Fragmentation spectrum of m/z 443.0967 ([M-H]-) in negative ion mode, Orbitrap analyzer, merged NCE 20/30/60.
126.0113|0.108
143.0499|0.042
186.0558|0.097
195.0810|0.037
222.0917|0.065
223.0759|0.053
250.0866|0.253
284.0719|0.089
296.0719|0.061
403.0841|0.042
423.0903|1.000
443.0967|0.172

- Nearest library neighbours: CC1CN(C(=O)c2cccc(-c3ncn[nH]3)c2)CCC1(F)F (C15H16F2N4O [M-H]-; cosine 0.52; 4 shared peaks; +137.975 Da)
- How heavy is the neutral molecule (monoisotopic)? 444.1052
- Formulas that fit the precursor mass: C11H21F4N4O8P (+1.5 ppm), C23H19ClF2N2O3 (-2.8 ppm), C14H21ClF3N6O3P (-3.1 ppm), C15H19F2N8O2PS (-4.0 ppm); 172 CHNOPSFCl formulas within 5 ppm
- Which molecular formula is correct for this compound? C23H19ClF2N2O3
- Which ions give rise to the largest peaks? 423.0903 C23H17ClFN2O3-, 250.0866 C16H12NO2-, 126.0113 C6H5ClN-
- Connectivity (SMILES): O=C(Nc1ccc(Cl)cc1)C1CN(C(=O)c2cccc(-c3ccco3)c2)CC(F)(F)C1
